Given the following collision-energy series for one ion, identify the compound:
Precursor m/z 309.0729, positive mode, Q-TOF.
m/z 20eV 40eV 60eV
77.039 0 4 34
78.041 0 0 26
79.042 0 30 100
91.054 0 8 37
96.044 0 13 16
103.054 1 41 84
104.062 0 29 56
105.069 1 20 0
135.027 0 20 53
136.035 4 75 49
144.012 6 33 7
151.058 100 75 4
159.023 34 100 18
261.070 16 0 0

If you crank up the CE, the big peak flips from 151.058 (C9H11S+) to 79.042 (C5H5N+).
- Adduct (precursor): [M+H]+
- Note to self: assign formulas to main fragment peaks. 261.070 C13H13N2O2S+, 151.058 C9H11S+, 144.012 C5H6NO2S+, 136.035 C8H8S+, 135.027 C8H7S+, 105.069 C8H9+, 104.062 C8H8+, 103.054 C8H7+
- Which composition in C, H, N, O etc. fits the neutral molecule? C14H16N2O2S2
- Name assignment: N-[2-(methylsulfanyl)-1-phenylethyl]pyridine-3-sulfonamide
- Molecular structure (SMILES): CSCC(NS(=O)(=O)c1cccnc1)c1ccccc1
